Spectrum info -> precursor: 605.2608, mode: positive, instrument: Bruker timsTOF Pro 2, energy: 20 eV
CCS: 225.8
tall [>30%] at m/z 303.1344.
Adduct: [2M+H]+
Formula: C16H18N2O4
